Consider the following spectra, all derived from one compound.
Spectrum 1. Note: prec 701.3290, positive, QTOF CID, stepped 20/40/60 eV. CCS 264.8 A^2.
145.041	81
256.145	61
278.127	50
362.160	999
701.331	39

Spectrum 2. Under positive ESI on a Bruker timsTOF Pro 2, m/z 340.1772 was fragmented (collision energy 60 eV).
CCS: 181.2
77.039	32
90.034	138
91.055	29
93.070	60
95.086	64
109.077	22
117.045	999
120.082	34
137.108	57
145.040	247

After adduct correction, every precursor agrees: 339.1699 from 701.3290 as [2M+Na]+, 339.1699 from 340.1772 as [M+H]+.
{"formula": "C18H21N5O2", "fragments": "from the [M+H]+ precursor, 145.040 C8H5N2O+; 137.108 C8H13N2+; 117.045 C7H5N2+; 95.086 C7H11+; 93.070 C7H9+", "smiles": "c1(C2(NC(=O)c3cc4cccn4cn3)CCCCCC2)noc(C)n1"}
